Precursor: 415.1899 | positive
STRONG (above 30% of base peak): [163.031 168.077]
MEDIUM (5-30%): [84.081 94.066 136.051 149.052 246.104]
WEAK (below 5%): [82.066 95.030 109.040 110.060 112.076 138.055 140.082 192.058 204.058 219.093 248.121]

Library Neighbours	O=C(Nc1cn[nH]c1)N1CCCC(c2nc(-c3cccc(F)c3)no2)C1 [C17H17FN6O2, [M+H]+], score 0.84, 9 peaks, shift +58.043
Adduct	[M+H]+
Formula	C20H23FN6O3
Smiles	COCCn1cc(NC(=O)N2CCCC(c3nc(-c4cccc(F)c4)no3)C2)cn1
Instrument	Bruker timsTOF Pro 2
Collision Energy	40 eV
Ccs	194.8
